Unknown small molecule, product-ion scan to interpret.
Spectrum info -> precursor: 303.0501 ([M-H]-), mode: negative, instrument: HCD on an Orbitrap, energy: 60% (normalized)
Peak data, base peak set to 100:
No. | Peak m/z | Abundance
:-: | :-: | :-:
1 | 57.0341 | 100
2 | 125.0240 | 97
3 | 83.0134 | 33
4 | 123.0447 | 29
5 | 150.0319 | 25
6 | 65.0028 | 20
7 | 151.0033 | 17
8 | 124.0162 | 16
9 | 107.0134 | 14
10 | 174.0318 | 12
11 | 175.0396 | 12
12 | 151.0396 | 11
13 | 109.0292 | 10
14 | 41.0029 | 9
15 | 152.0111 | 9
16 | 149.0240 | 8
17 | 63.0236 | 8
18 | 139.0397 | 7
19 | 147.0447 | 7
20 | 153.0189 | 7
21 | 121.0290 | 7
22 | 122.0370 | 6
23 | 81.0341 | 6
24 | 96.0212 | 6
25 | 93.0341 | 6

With [M-H]- as the ion type, we get M = 303.0501 + 1.0073 = 304.0574.
Of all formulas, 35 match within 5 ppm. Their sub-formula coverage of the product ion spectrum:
C10H13ClN4O5 -0.2 ppm, 100%
C15H12O7 -3.0 ppm, 100%
C13H11F3O5 +5.0 ppm, 100%
Tie-break: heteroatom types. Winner C15H12O7 (-3.0 ppm, RDBE 10); runner-up C13H11F3O5 needs more element kinds.
Working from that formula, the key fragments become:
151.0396 C8H7O3-, loss of C7H4O4
151.0033 C7H3O4-, loss of C8H8O3
150.0319 C8H6O3-, loss of C7H5O4
125.0240 C6H5O3-, loss of C9H6O4
124.0162 C6H4O3-, loss of C9H7O4
123.0447 C7H7O2-, loss of C8H4O5
109.0292 C6H5O2-, loss of C9H6O5
107.0134 C6H3O2-, loss of C9H8O5
41.0029 C2HO-, loss of C13H10O6
Here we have Taxifolin, C15H12O7, whose SMILES is O=C1c2c(O)cc(O)cc2OC(c2ccc(O)c(O)c2)C1O.
